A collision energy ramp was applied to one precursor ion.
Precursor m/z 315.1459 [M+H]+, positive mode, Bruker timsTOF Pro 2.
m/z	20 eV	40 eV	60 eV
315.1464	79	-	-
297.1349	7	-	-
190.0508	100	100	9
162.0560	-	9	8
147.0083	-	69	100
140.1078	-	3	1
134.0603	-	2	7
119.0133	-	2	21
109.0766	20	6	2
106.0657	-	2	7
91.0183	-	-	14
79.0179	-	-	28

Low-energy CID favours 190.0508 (C10H8NO3+), whereas high-energy CID favours 147.0083 (C8H3O3+).
Fragments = 190.0508 C10H8NO3+; 147.0083 C8H3O3+; 119.0133 C7H3O2+; 109.0766 C6H9N2+; 91.0183 C6H3O+
Formula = C16H18N4O3
Smiles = Cn1ccc(CCNC(=O)c2ccc3c(c2)C(=O)NCCO3)n1
